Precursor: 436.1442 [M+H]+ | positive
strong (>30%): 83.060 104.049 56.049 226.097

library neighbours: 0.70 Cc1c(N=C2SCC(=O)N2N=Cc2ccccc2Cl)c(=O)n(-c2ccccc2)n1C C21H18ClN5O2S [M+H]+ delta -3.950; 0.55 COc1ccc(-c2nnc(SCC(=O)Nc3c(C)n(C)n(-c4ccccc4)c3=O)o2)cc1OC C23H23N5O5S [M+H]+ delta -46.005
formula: C22H21N5O3S
groups: amide; thioether; benzene ring; pyrazole
smiles: Cc1c(NC(=O)CSc2nnc(Cc3ccccc3)o2)c(=O)n(-c2ccccc2)n1C
instrument: Orbitrap ID-X
collision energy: NCE 60%
